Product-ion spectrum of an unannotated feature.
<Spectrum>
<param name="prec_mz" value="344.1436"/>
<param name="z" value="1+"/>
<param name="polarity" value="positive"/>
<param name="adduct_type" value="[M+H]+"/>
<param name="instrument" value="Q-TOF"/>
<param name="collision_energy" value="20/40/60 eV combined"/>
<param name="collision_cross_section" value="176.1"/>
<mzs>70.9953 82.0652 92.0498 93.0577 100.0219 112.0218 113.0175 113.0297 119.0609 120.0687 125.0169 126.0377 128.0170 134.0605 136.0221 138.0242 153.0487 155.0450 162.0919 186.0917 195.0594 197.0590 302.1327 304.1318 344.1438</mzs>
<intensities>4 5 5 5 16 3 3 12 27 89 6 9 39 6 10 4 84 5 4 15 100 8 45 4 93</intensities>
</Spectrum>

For [M+H]+ the neutral molecule weighs 344.1436 - 1.0073 = 343.1363.
10 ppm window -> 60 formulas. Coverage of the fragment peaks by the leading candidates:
C15H22FN3O3S -0.8 ppm, 88%
C9H23FN7O2PS +2.2 ppm, 70%
C18H21N3O2S +2.6 ppm, 98%
C13H22ClN7S +5.0 ppm, 98%
C11H24ClFN5O2P +6.7 ppm, 69%
Product-ion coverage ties C18H21N3O2S with C13H22ClN7S; formula assigned as C18H21N3O2S (+2.6 ppm, RDBE 10).
Interpreting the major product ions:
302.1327 C16H20N3OS+, loss of ketene (C2H2O)
195.0594 C9H11N2OS+, loss of C9H11NO
153.0487 C7H9N2S+, loss of C11H13NO2
136.0221 C7H6NS+, loss of C11H16N2O2
100.0219 C4H6NS+, loss of C14H16N2O2
Substructure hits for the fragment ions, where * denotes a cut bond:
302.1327 *N(c1nc(CN2c3ccccc3OCC2C)cs1)C1CC1
195.0594 *Cc1csc(N(C(C)=O)C2CC2)n1
153.0487 *Cc1csc(N(*)C2CC2)n1
100.0219 *Cc1csc(*)n1
Identified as CC(=O)N(c1nc(CN2c3ccccc3OCC2C)cs1)C1CC1 (molecular formula C18H21N3O2S).
